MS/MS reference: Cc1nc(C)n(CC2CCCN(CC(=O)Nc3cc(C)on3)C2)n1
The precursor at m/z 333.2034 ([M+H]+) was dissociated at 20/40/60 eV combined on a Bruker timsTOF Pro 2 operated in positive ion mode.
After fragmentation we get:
333.204 ... 999; 236.140 ... 300; 222.122 ... 173; 221.104 ... 132; 207.161 ... 379; 196.145 ... 58; 182.092 ... 44; 164.119 ... 73; 138.091 ... 61; 136.087 ... 33; 136.051 ... 111; 112.089 ... 38; 111.094 ... 107; 111.056 ... 86; 110.097 ... 428; 110.072 ... 67; 98.096 ... 56; 93.045 ... 48; 82.065 ... 33; 81.070 ... 26
